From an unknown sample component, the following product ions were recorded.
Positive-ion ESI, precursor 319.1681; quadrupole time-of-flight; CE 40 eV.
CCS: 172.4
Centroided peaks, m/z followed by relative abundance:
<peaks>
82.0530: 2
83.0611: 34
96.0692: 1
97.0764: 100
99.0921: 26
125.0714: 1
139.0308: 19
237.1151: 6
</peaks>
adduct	[M+H]+
neutral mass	318.1604
fragments	99.0921 C5H11N2+; 97.0764 C5H9N2+; 83.0611 C4H7N2+
formula	C15H19FN6O
smiles	CN1CCN(C(=O)Nc2ccncc2F)CC1c1nccn1C
